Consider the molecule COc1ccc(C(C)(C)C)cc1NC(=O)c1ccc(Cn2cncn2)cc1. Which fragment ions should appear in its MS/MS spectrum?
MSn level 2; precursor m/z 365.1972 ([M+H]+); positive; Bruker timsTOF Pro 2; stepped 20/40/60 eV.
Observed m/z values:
s over 30%: 186.067 [C10H8N3O+]. m 5 to 30%: 89.039 [C7H5+], 90.047 [C7H6+], 104.050 [C7H6N+], 105.034 [C7H5O+], 118.042, 131.061, 158.072 [C9H8N3+], 225.079, 240.102 [C15H14NO2+], 268.170 [C18H22NO+], 296.165 [C19H22NO2+], 309.135 [C17H17N4O2+], 365.198 [C21H25N4O2+].
